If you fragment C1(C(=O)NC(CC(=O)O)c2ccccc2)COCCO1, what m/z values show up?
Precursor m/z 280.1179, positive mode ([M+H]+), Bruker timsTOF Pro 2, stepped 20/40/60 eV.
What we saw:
77.0395:25[C6H5+] 79.0552:61[C6H7+] 87.0448:25[C4H7O2+] 103.0548:14[C8H7+] 106.0657:18[C7H8N+] 107.0500:100 131.0500:32[C9H7O+] 132.0666:38[C5H10NO3+] 149.0604:9[C9H9O2+] 220.0973:37[C12H14NO3+] 262.1064:4[C14H16NO4+]
